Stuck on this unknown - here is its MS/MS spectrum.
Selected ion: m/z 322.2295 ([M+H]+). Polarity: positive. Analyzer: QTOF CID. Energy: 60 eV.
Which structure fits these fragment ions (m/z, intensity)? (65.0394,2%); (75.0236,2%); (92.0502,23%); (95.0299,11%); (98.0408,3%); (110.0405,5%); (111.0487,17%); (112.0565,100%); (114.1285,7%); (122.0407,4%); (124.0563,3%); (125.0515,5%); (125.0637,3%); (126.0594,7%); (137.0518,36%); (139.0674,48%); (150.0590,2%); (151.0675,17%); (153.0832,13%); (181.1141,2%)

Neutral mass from [M+H]+: 322.2295 - 1.0073 = 321.2222 Da.
11 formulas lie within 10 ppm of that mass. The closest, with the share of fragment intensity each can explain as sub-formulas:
C20H32ClN -0.3 ppm, 11%
C18H28FN3O +1.8 ppm, 100%
C21H27N3 +5.4 ppm, 11%
C11H25F2N9 +6.6 ppm, 45%
C13H31N5O2S +7.4 ppm, 49%
Discriminating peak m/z 112.0565: C18H28FN3O explains as C6H7FN+; C13H31N5O2S has no candidate.
Top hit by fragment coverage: C18H28FN3O [+1.8 ppm, RDBE 6]
Reading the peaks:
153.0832 C8H10FN2+, loss of C10H19NO
151.0675 C8H8FN2+, loss of C10H21NO
139.0674 C7H8FN2+, loss of C11H21NO
137.0518 C7H6FN2+, loss of C11H23NO
112.0565 C6H7FN+, loss of C12H22N2O
111.0487 C6H6FN+, loss of C12H23N2O
95.0299 C6H4F+, loss of C12H25N3O
Proposed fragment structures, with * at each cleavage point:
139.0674 *CNc1cc(F)ccc1N*
137.0518 *CNc1cc(F)ccc1N*
95.0299 *c1ccc(F)cc1*
Note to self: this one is CC(C)Nc1ccc(F)cc1NCC(=O)N1CCCCCCC1, C18H28FN3O.
